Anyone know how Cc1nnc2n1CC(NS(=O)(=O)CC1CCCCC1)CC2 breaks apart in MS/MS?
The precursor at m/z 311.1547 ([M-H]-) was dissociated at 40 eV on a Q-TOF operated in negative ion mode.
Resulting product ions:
311.157	36
215.060	10
214.052	10
196.042	100
181.019	4
176.075	57
151.098	25
108.057	4
96.056	4
95.048	5
91.982	3
79.982	21
78.974	10
64.971	5
63.963	27
